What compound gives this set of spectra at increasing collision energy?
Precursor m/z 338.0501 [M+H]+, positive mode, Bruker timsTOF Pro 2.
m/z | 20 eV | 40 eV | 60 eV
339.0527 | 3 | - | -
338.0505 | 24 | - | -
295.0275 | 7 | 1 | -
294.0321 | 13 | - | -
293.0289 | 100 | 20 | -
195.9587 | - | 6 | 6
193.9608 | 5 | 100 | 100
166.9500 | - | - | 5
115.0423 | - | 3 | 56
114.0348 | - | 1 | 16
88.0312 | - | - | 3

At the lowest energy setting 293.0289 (C13H14BrN2O+) is the base peak; at the highest, 193.9608 (C8H5BrN+) is.
Product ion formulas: 293.0289 C13H14BrN2O+, 193.9608 C8H5BrN+, 115.0423 C8H5N+, 114.0348 C8H4N+. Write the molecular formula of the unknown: C14H16BrN3O2. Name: (2R,3S)-4-[(2-bromo-4-cyanophenyl)methyl]-2-methylmorpholine-3-carboxamide. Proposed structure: CC1OCCN(Cc2ccc(C#N)cc2Br)C1C(N)=O.
